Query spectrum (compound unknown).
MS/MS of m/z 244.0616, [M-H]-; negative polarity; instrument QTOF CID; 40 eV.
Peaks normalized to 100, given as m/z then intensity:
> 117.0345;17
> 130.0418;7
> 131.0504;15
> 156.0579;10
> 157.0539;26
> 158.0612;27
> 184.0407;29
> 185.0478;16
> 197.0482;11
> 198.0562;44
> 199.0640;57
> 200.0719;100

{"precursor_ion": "C13H10NO4-", "fragments": "200.0719 C12H10NO2-; 199.0640 C12H9NO2-; 198.0562 C12H8NO2-; 197.0482 C12H7NO2-; 185.0478 C11H7NO2-; 184.0407 C11H6NO2-; 158.0612 C10H8NO-; 157.0539 C10H7NO-", "neutral_losses": "CO2 (carbon dioxide) to 200.0719; CH2O2 (formic acid (or H2O + CO)) to 198.0562", "formula": "C13H11NO4", "rdbe": "9", "groups": "carboxylic acid; phenol; benzene ring; pyridine", "smiles": "Cc1[nH]c(=O)c(C(=O)O)cc1-c1ccc(O)cc1", "name": "5-(4-hydroxyphenyl)-6-methyl-2-oxo-1,2-dihydropyridine-3-carboxylic acid"}
